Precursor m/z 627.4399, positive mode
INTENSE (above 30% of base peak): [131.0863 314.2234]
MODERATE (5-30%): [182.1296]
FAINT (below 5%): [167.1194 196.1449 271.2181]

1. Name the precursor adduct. [2M+H]+
2. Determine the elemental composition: C19H27N3O
3. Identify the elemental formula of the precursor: C38H55N6O2+
4. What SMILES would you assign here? CN1CCC2(CCN(C(=O)NCc3ccc(C4CC4)cc3)C2)C1
5. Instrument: Bruker timsTOF Pro 2
6. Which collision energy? 40 eV
7. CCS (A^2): 250.3
